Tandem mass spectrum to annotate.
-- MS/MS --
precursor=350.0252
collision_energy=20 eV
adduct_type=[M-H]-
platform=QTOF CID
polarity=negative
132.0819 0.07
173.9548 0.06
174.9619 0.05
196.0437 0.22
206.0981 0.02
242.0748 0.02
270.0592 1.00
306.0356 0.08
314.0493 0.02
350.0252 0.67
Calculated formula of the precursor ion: C16H13ClNO4S-. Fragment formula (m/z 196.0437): C9H10NO2S-. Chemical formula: C16H14ClNO4S. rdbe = 10. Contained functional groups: carboxylic acid; aniline nitrogen; sulfonamide; benzene ring; aryl chloride. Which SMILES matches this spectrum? O=C(O)c1ccc(Cl)c(S(=O)(=O)Nc2ccc3c(c2)CCC3)c1.
